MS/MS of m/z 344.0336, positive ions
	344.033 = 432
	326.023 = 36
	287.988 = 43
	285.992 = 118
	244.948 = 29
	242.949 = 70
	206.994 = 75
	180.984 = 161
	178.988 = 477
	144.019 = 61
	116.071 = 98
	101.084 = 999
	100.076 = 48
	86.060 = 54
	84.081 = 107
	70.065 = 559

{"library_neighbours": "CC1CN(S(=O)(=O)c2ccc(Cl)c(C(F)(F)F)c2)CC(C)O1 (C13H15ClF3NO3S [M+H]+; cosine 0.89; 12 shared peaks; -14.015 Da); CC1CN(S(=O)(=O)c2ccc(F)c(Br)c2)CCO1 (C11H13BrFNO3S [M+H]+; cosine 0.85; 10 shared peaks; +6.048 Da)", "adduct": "[M+H]+", "neutral_mass": "343.0257", "formula": "C12H13ClF3NO3S", "groups": "sulfonamide; benzene ring; morpholine; trifluoromethyl; aryl chloride", "smiles": "CC1CN(S(=O)(=O)c2ccc(Cl)c(C(F)(F)F)c2)CCO1", "instrument": "Bruker timsTOF Pro 2", "collision_energy": "stepped 20/40/60 eV", "ccs": "167.2"}
